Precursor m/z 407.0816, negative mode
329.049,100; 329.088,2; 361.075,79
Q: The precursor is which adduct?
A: [M+HCOO]-
Q: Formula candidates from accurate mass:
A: C18H16ClFN2O3 (+0.1 ppm), C11H18N6O4S2 (+0.8 ppm), C12H17ClFN6O2P (+3.0 ppm); 66 CHNOPSFCl formulas within 5 ppm
Q: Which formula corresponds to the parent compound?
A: C18H16ClFN2O3
Q: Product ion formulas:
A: 361.075 C18H15ClFN2O3-, 329.049 C17H11ClFN2O2-
Q: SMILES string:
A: COC(=O)N1CCc2ccccc2C1C(=O)Nc1ccc(F)c(Cl)c1
Q: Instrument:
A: Orbitrap ID-X
Q: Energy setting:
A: 15% (normalized)
